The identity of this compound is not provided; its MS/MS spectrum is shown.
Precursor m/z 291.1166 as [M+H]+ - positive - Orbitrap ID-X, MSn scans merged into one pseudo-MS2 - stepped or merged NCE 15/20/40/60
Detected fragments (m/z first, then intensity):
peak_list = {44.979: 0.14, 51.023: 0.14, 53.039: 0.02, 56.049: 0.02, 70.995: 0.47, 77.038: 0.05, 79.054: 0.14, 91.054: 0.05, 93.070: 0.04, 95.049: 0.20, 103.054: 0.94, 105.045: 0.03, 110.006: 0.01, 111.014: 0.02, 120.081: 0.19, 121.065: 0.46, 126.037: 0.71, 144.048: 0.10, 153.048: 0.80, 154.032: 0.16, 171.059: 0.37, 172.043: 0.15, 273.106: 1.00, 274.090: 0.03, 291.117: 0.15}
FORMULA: C15H18N2O2S
SMILES: s1cc(CC(=O)NC(CO)c2ccccc2)nc1CC
